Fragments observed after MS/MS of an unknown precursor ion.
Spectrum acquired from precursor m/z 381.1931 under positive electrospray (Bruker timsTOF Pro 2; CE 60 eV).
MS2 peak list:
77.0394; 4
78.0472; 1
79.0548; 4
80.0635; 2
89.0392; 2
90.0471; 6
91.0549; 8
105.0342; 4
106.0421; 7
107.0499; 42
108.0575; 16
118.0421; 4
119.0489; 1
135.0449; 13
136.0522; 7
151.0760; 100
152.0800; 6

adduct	[M+H]+
neutral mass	380.1848
precursor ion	C21H25N4O3+
fragments	151.0760 C9H11O2+, 135.0449 C8H7O2+, 108.0575 C5H6N3+, 107.0499 C7H7O+, 91.0549 C7H7+
formula	C21H24N4O3
rdbe	12
name	1-cyclopropyl-N-{1-[(3,4-dimethoxyphenyl)methyl]-4-methyl-1H-pyrazol-5-yl}-1H-pyrrole-2-carboxamide
smiles	COc1ccc(Cn2ncc(C)c2NC(=O)c2cccn2C2CC2)cc1OC
